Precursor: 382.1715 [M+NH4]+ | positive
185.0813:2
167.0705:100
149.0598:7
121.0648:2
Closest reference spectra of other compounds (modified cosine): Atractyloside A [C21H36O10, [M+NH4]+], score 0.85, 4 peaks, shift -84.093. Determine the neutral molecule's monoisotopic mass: 364.1369. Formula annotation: C15H24O10. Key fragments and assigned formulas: 167.0705 C9H11O3+; 149.0598 C9H9O2+. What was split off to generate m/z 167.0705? C6H17NO7. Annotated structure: CC1(O)CC(O)C2(O)C=COC(OC3OC(CO)C(O)C(O)C3O)C12. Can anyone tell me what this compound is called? Harpagide. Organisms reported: Scrophularia ningpoensis, Harpagophytum procumbens and 72 more. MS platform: Orbitrap ID-X. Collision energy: NCE 20%.
